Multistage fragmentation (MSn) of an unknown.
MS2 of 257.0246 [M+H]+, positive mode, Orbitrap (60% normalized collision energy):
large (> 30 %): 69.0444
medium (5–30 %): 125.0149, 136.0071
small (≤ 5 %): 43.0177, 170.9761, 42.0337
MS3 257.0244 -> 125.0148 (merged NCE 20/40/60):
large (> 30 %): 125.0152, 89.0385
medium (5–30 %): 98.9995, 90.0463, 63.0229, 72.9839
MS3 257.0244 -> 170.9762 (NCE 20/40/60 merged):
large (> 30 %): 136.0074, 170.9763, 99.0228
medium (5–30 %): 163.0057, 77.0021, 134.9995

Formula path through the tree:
C11H11Cl2N2O+ -(C4H5ClN2O)-> C7H6Cl+
C11H11Cl2N2O+ -(C3H6N2O)-> C8H5Cl2+
Q: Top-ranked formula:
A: C11H10Cl2N2O
Q: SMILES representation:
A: OC(Cn1ccnc1)c1ccc(Cl)cc1Cl
